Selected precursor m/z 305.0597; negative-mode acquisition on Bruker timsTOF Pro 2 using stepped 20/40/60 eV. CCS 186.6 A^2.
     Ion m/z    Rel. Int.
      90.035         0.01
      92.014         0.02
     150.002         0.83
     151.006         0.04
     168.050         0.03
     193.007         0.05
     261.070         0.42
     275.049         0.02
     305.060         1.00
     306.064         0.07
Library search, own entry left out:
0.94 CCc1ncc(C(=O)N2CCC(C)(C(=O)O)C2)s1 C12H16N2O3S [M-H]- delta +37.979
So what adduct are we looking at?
[M-H]-
Anyone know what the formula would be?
C14H14N2O4S
What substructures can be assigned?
carboxylic acid, amide, pyrrolidine, furan, thiazole
Enter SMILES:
C1(C)(C(=O)O)CCN(C(=O)c2csc(-c3ccoc3)n2)C1
